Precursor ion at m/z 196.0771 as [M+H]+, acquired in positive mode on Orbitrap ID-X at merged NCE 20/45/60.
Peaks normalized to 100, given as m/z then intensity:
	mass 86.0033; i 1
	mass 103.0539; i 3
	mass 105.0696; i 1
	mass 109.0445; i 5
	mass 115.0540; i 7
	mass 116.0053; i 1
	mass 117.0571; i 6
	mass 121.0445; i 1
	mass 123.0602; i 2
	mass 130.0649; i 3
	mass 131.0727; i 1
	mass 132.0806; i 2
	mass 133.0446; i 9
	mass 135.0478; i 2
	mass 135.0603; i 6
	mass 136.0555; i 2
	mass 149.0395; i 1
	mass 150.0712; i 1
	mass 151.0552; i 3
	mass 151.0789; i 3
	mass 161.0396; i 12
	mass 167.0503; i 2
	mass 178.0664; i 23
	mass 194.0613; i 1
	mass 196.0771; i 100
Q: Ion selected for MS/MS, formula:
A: C10H11FNO2+
Q: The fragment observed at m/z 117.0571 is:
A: C8H7N+
Q: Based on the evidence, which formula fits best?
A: C10H10FNO2
Q: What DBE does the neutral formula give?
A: 6
Q: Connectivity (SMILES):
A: O=C(O)c1cc(F)cc2c1CNCC2
